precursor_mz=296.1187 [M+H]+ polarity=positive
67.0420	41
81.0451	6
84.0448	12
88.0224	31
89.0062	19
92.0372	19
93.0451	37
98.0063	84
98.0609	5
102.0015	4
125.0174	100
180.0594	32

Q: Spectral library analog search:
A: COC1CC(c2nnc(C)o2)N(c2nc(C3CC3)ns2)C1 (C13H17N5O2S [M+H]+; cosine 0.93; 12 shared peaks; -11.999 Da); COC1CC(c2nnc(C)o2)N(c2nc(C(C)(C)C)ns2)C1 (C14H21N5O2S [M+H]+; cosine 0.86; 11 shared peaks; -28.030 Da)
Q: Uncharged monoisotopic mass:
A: 295.1103
Q: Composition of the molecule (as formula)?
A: C12H17N5O2S
Q: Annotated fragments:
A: 180.0594 C8H10N3S+, 125.0174 C5H5N2S+, 98.0063 C4H4NS+, 93.0451 C5H5N2+, 92.0372 C5H4N2+, 84.0448 C4H6NO+, 81.0451 C4H5N2+, 67.0420 C4H5N+
Q: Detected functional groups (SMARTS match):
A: methoxy; pyrrolidine
Q: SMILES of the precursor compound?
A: CCc1nsc(N2CC(OC)CC2c2nnc(C)o2)n1
Q: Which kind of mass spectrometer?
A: Bruker timsTOF Pro 2
Q: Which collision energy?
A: 60 eV
Q: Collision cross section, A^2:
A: 164.7
